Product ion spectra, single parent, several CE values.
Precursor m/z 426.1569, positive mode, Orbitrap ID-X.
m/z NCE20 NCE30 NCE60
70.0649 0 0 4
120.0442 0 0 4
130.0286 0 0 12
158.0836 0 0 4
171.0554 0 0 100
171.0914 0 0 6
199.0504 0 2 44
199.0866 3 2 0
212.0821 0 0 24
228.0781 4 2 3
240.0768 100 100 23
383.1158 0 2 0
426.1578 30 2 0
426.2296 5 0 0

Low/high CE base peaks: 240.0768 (C13H10N3O2+) / 171.0554 (C10H7N2O+).
Q: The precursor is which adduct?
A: [M+H-H2O]+
Q: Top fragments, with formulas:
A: 240.0768 C13H10N3O2+; 212.0821 C12H10N3O+; 199.0504 C11H7N2O2+; 171.0554 C10H7N2O+; 130.0286 C8H4NO+
Q: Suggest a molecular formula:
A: C24H21N5O4
Q: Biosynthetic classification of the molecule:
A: Alkaloids > Anthranilic acid alkaloids > Quinazoline alkaloids
Q: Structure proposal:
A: CC1NC2N(C1=O)c1ccccc1C21CC2C(=O)N(C)C(O1)c1nc3ccccc3c(=O)n12
Q: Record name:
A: Cottoquinazoline F
